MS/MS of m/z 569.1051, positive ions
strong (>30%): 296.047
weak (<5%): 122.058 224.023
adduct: [2M+Na]+
formula: C12H13ClFNO3
rdbe: 6
smiles: CCN(CCC(=O)O)C(=O)c1cc(Cl)ccc1F
instrument: Bruker timsTOF Pro 2
collision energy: 40 eV
ccs: 217.5
